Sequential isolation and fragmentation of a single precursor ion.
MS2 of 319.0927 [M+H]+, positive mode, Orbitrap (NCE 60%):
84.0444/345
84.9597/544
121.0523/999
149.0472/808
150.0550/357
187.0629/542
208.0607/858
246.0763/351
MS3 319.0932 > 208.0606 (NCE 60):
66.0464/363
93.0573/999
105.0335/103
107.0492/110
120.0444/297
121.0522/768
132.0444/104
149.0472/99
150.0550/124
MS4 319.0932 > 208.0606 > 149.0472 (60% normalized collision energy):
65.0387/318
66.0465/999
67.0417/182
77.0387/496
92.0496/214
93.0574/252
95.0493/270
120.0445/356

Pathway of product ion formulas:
C15H15N2O6+ -(C5H5NO2)-> C10H10NO4+ -(C2H3O2)-> C8H7NO2+
Formula: C15H14N2O6
Smiles: O=C(O)COc1cccc2c1CN(C1CCC(=O)NC1=O)C2=O
